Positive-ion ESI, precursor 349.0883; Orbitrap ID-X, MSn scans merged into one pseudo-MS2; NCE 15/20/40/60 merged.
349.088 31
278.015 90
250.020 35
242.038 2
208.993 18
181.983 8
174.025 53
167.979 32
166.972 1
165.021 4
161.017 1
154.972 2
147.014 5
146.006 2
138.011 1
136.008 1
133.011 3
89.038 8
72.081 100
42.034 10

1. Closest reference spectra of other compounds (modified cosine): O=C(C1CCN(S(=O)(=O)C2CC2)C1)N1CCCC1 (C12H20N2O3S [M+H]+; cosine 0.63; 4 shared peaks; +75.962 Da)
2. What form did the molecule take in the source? [M+H]+
3. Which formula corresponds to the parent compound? C16H17ClN4OS
4. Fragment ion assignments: 278.015 C12H9ClN3OS+; 250.020 C11H9ClN3S+; 72.081 C4H10N+
5. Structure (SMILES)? Cc1nc2sc(C(c3ccccc3Cl)N3CCCC3)c(O)n2n1
